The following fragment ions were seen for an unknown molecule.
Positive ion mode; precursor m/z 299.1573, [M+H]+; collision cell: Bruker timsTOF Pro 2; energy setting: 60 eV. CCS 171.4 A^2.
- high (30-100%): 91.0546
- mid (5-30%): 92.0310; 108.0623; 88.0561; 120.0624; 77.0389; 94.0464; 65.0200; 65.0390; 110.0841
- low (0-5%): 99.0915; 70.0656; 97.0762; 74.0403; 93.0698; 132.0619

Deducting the [M+H]+ adduct from the precursor gives 299.1573 - 1.0073 = 298.1500 Da.
Formula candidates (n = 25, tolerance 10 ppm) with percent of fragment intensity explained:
C15H20F2N2O2 +2.5 ppm, 97%
C15H23FN2OS -5.0 ppm, 66%
C18H19FN2O +6.3 ppm, 66%
For C15H20F2N2O2, m/z 92.0310 corresponds to C3H4F2N+; C18H19FN2O offers no such fragment.
Taking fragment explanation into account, C15H20F2N2O2 ranks highest (+2.5 ppm; RDBE 6).
Observed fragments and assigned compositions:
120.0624 C5H8F2N+, loss of C10H13NO2
108.0623 C4H8F2N+, loss of C11H13NO2
92.0310 C3H4F2N+, loss of C12H17NO2
91.0546 C7H7+, loss of C8H14F2N2O2
88.0561 C4H7FN+, loss of C11H14FNO2
This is 1-[4-(2,2-difluoroethyl)piperazin-1-yl]-2-(2-methylphenoxy)ethan-1-one (C15H20F2N2O2): Cc1ccccc1OCC(=O)N1CCN(CC(F)F)CC1
